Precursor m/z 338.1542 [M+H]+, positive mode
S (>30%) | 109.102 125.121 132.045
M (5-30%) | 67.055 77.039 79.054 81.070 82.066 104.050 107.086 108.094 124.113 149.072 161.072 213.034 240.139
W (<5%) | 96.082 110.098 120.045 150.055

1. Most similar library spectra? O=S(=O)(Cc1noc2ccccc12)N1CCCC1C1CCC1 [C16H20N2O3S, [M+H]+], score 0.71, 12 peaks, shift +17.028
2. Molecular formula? C16H23N3O3S
3. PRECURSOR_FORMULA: C16H24N3O3S+
4. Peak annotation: 132.045 C8H6NO+, 125.121 C8H15N+, 124.113 C8H14N+, 109.102 C8H13+, 104.050 C7H6N+, 82.066 C5H8N+, 81.070 C6H9+, 77.039 C6H5+
5. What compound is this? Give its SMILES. NC1(CNS(=O)(=O)Cc2noc3ccccc23)CCCCCC1
6. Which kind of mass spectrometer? Bruker timsTOF Pro 2
7. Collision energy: 40 eV
